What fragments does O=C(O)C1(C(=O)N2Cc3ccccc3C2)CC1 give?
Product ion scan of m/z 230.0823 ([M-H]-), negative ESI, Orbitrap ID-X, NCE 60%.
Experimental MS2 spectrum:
157.0651/13  117.0340/5  116.0500/100  55.0184/26  41.9981/7
